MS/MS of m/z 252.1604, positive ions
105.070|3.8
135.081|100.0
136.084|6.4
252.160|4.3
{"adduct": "[M+H]+", "neutral_mass": "251.1521", "formula": "C14H21NO3", "precursor_ion": "C14H22NO3+", "rdbe": "5", "groups": "carboxylic acid; methoxy; tertiary amine; benzene ring", "smiles": "CCCN(CCc1ccc(OC)cc1)CC(=O)O", "instrument": "Bruker timsTOF Pro 2", "collision_energy": "20 eV", "ccs": "157.7"}
